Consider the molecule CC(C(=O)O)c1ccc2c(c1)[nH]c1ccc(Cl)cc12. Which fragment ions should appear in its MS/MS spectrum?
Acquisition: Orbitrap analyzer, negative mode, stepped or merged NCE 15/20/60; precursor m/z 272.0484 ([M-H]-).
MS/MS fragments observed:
190.0657  5 C14H8N- / 226.0423  45 C14H9ClN- / 228.0580  100 C14H11ClN- / 272.0485  3 C15H11ClNO2-
